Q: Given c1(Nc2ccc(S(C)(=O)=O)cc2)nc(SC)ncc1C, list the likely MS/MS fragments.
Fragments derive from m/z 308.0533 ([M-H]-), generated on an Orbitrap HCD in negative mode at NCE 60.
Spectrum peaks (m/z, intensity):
229.0672,100 "C12H11N3S-"
232.0543,20 "C11H10N3OS-"
246.0335,19 "C11H8N3O2S-"
57.9752,12
218.0387,10 "C10H8N3OS-"
214.0438,10 "C11H8N3S-"
171.0557,10
106.0406,7 "C5H4N3-"
